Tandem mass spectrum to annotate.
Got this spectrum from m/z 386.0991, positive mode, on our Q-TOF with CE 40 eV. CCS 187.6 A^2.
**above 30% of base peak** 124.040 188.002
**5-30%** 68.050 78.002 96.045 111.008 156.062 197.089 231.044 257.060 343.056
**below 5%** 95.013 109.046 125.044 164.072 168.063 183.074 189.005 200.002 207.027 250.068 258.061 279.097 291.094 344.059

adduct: [M+H]+
formula: C16H17F2N3O4S
smiles: CNS(=O)(=O)c1ccc(C(=O)N2CCN(c3cc(F)ccc3F)CC2)o1
name: 5-[4-(2,5-difluorophenyl)piperazine-1-carbonyl]-N-methylfuran-2-sulfonamide
